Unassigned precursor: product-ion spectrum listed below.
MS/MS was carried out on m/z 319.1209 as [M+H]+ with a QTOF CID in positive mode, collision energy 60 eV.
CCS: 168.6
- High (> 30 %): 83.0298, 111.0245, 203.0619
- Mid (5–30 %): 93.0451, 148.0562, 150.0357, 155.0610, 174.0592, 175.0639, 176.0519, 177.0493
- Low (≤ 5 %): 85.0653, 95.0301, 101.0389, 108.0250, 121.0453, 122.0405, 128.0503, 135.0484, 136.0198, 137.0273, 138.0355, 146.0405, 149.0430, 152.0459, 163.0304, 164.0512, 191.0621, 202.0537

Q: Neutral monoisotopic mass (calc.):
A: 318.1128
Q: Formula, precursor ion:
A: C15H16FN4O3+
Q: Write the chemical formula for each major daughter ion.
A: 203.0619 C11H8FN2O+, 176.0519 C10H7FNO+, 174.0592 C10H7FN2+, 150.0357 C8H5FNO+, 93.0451 C5H5N2+
Q: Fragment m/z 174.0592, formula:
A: C10H7FN2+
Q: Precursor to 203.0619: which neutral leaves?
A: C4H8N2O2
Q: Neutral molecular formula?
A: C15H15FN4O3
Q: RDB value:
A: 10
Q: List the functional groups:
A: methoxy, aniline nitrogen, benzene ring, pyrrolidine, aryl fluoride
Q: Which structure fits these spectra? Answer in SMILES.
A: COC1CC(c2nc(C)no2)N(c2nc3cc(F)ccc3o2)C1
